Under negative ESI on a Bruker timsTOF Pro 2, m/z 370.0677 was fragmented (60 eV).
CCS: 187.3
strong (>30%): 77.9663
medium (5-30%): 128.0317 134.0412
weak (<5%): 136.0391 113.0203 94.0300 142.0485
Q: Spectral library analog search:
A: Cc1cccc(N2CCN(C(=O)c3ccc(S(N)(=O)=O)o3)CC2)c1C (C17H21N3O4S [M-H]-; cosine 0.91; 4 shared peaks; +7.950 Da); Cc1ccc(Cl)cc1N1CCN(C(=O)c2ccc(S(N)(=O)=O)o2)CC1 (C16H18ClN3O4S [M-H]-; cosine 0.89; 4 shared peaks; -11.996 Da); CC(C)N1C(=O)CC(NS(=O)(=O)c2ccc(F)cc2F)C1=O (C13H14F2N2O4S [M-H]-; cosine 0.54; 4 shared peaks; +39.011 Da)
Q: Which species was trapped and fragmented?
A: [M-H]-
Q: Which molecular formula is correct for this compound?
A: C15H15F2N3O4S
Q: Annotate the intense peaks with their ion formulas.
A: 136.0391 C7H6NO2-; 134.0412 C8H5FN-; 128.0317 C6H4F2N-; 113.0203 C6H3F2-; 77.9663 NO2S-
Q: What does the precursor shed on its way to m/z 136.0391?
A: C8H8F2N2O2S
Q: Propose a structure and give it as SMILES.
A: NS(=O)(=O)c1ccc(C(=O)N2CCN(c3cc(F)ccc3F)CC2)o1
